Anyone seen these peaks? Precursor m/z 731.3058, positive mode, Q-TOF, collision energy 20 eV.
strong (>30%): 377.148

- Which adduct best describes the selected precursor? [2M+Na]+
- Empirical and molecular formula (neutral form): C20H22N2O4
- What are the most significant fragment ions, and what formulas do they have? 377.148 C20H22N2NaO4+
